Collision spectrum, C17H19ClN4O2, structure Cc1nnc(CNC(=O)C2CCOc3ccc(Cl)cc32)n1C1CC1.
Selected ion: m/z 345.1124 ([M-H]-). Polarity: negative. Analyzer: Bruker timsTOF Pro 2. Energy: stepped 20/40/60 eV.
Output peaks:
    167.026  1.00
    168.030  0.58
    193.009  0.54 (C10H6ClO2-)
    203.129  0.02
    345.116  0.32 (C17H18ClN4O2-)
CCS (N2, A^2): 200.8
